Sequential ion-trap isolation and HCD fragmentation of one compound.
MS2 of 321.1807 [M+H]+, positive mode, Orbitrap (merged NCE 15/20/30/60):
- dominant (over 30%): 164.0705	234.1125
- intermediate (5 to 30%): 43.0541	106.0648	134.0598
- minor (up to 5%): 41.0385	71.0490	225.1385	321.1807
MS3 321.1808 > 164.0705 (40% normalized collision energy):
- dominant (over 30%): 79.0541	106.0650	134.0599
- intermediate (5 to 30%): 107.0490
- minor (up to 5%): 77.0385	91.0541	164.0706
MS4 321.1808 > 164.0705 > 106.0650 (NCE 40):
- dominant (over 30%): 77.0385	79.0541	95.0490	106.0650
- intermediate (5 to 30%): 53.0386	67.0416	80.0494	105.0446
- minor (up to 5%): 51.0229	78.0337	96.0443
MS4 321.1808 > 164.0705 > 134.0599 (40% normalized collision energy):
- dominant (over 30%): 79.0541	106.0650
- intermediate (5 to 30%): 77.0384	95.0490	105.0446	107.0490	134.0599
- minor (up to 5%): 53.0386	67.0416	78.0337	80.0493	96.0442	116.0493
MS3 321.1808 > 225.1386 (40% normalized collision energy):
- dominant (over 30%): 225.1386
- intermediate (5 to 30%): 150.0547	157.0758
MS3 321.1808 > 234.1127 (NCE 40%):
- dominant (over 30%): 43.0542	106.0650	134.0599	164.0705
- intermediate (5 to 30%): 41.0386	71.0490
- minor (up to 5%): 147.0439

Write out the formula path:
C17H25N2O4+ -(C8H15NO2)-> C9H10NO2+ -(C2H2O2)-> C7H8N+
C17H25N2O4+ -(C8H15NO2)-> C9H10NO2+ -(CH2O)-> C8H8NO+
C17H25N2O4+ -(C2H8O4)-> C15H17N2+
C17H25N2O4+ -(C4H9NO)-> C13H16NO3+
1. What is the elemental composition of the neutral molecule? C17H24N2O4
2. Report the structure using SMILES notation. CC(C)C(=O)NCC(c1ccc2c(c1)OCO2)N1CCOCC1
